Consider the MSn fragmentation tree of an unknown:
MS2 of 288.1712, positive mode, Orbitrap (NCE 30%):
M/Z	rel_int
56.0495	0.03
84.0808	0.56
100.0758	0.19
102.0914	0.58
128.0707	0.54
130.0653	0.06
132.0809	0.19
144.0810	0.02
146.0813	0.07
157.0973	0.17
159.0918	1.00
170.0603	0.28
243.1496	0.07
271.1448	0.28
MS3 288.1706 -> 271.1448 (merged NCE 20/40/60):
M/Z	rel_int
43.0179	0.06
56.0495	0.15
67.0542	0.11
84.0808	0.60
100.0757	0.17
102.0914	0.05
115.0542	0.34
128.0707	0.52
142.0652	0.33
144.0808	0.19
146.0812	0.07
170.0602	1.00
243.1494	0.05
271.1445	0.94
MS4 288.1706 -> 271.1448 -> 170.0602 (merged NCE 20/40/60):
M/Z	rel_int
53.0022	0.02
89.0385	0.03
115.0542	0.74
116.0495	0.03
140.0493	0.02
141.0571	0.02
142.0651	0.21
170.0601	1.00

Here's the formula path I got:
C16H22N3O2+ -(H3N)-> C16H19N2O2+ -(C5H11NO)-> C11H8NO+
{"adduct": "[M+H]+", "formula": "C16H21N3O2", "smiles": "NC(Cc1c[nH]c2ccccc12)C(=O)N1CCCC(O)C1"}
